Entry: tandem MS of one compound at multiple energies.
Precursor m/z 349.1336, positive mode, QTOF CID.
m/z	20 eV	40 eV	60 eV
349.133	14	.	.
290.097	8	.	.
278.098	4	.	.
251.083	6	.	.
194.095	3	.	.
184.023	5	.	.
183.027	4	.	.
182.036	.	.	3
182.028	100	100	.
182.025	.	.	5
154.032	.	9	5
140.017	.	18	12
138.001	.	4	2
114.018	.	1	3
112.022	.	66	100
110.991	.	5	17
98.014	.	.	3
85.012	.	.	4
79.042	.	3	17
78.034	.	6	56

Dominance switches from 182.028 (C8H8NO2S+) to 112.022 (C5H6NS+) across the collision energy range.
Adduct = [M+H]+
Fragments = 182.028 C8H8NO2S+; 140.017 C6H6NOS+; 112.022 C5H6NS+; 110.991 C5H3OS+; 79.042 C5H5N+; 78.034 C5H4N+
Formula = C16H20N4O3S
Smiles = CCc1nc(C2CCCN2C(=O)c2ccc(CNC(C)=O)s2)no1
